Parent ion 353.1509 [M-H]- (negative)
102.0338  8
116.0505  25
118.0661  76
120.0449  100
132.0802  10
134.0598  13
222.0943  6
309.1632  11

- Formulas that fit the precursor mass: C20H22N2O4 (+0.6 ppm), C18H27FN2S2 (-5.1 ppm), C12H27ClN6O2S (-6.5 ppm), C9H23F4N6O2P (+7.2 ppm); 66 CHNOPSFCl formulas within 10 ppm
- Formula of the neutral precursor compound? C20H22N2O4
- Annotated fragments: 120.0449 C7H6NO-, 118.0661 C8H8N-, 116.0505 C8H6N-
- SMILES: O=C(O)c1cccc(C(=O)NCC(c2ccccc2)N2CCOCC2)c1
- Which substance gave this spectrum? 3-{[2-(morpholin-4-yl)-2-phenylethyl]carbamoyl}benzoic acid
- Which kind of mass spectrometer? Bruker timsTOF Pro 2
- Energy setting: 40 eV
- Collision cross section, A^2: 192.1
